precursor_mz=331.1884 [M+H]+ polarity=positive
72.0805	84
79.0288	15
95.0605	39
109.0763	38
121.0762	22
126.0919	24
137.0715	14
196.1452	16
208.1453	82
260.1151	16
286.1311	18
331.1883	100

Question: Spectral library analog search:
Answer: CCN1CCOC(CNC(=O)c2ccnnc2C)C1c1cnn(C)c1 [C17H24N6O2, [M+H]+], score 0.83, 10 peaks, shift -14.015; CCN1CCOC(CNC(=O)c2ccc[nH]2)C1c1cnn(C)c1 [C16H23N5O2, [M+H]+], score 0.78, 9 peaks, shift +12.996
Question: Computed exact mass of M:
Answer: 330.1804
Question: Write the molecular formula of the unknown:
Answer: C16H22N6O2
Question: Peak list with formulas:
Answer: 286.1311 C14H16N5O2+, 260.1151 C12H14N5O2+, 208.1453 C11H18N3O+, 126.0919 C7H12NO+, 121.0762 C7H9N2+, 109.0763 C6H9N2+, 95.0605 C5H7N2+, 72.0805 C4H10N+
Question: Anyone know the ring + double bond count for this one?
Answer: 9
Question: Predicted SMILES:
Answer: c1(C(=O)NCC2OCCN(CC)C2c2cnn(C)c2)cnccn1
Question: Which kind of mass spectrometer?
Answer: Bruker timsTOF Pro 2
Question: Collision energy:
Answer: 20/40/60 eV combined
Question: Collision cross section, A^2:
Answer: 179.0
